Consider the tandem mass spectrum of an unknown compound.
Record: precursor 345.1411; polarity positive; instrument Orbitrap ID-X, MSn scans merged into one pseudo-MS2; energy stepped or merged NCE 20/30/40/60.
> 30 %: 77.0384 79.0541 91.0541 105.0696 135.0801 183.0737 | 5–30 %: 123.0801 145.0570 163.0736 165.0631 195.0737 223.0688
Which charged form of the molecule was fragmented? [M+H]+. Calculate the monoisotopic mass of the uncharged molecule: 344.1348. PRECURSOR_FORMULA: C16H20F3N2O3+. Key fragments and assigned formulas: 183.0737 C6H10F3N2O+, 135.0801 C9H11O+, 105.0696 C8H9+. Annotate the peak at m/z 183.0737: C6H10F3N2O+. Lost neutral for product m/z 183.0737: C10H10O2. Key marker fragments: 77.0384 = phenyl. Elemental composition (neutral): C16H19F3N2O3. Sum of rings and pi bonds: 7. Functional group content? amide; alcohol; benzene ring; trifluoromethyl. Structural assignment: CCC1=NN(C(=O)COc2cc(C)cc(C)c2)C(O)(C(F)(F)F)C1. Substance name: 1-[(3,5-dimethylphenoxy)acetyl]-3-ethyl-5-(trifluoromethyl)-4,5-dihydro-1H-pyrazol-5-ol.
